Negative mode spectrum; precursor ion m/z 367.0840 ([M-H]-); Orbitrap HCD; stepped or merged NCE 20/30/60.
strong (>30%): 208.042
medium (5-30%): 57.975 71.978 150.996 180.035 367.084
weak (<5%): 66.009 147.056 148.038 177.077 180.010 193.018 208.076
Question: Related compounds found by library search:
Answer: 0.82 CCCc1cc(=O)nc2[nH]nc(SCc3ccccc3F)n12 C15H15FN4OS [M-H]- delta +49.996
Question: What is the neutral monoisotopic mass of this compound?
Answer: 368.0919
Question: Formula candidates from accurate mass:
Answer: C16H15F3N4OS (-1.6 ppm), C15H18Cl2N6O (-1.7 ppm), C12H24Cl2F2N2O2S (+2.5 ppm), C20H16O7 (+4.5 ppm); 71 CHNOPSFCl formulas within 5 ppm
Question: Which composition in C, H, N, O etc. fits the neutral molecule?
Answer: C16H15F3N4OS
Question: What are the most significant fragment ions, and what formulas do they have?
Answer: 177.077 C8H9N4O-
Question: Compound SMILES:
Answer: CCCc1cc(=O)nc2[nH]nc(SCc3cccc(C(F)(F)F)c3)n12
